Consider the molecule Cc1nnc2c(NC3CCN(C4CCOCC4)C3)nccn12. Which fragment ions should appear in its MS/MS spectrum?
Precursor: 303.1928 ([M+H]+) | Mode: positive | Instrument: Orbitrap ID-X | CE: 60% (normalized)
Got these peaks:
Product m/z            relative abundance (%) annotation
43.0178                16                     C2H3O+
55.0542                34                     C4H7+
57.0698                14                     C4H9+
67.0541                29                     C5H7+
70.0650                93                     C4H8N+
82.0650                100                    C5H8N+
84.0807                14                     C5H10N+
109.0509               11
110.0964               32                     C7H12N+
135.0665               13                     C6H7N4+
149.0822               23
150.0774               50                     C6H8N5+
174.0776               25                     C8H8N5+
190.1088               21                     C9H12N5+
202.1088               24                     C10H12N5+
219.1355               18                     C10H15N6+
